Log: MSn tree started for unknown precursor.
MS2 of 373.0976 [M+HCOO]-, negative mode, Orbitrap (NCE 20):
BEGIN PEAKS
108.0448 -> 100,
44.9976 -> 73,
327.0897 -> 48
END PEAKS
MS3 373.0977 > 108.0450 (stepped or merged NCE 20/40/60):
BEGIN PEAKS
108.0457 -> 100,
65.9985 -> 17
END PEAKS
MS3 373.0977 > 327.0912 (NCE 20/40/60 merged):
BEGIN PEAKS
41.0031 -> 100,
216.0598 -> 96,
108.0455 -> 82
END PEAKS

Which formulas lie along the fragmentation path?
C17H17N4O4S- -(C11H11N3O3S)-> C6H6NO-
C17H17N4O4S- -(CH2O2)-> C16H15N4O2S-
Formula: C16H16N4O2S
Smiles: Cn1nc(-c2cccs2)cc1CNC(=O)c1cc(C2CC2)on1
